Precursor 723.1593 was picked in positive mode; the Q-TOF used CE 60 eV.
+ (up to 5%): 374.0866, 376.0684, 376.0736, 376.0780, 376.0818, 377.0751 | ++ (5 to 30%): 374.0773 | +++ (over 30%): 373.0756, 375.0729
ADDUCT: [2M+Na]+
NEUTRAL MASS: 350.0856
FORMULA: C17H19ClN2O2S
